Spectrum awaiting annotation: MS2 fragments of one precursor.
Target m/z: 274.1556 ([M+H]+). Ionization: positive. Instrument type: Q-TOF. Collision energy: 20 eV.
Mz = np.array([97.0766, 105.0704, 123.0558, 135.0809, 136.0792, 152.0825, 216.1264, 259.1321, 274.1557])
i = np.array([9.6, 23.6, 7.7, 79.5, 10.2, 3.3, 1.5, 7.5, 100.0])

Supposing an [M+H]+ ion, M works out to 274.1556 - 1.0073 = 273.1483 Da.
Accurate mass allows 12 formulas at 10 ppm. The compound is C15H19N3O2 (+2.2 ppm, 8 rings plus double bonds).
Which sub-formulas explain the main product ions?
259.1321 C14H17N3O2+, loss of a methyl radical (CH3)
152.0825 C7H10N3O+, loss of C8H10O
135.0809 C9H11O+, loss of C6H9N3O
123.0558 C6H7N2O+, loss of C9H13NO
105.0704 C8H9+, loss of C7H11N3O2
97.0766 C5H9N2+, loss of C10H11NO2
Annotated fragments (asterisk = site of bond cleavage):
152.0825 *CNC(=O)c1cc(C)nn1C
135.0809 *Cc1cccc(C)c1OC
123.0558 *C(=O)c1cc(C)nn1C
105.0704 *Cc1cccc(C)c1*
The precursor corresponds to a C15H19N3O2 species with structure COc1c(C)cccc1CNC(=O)c1cc(C)nn1C.
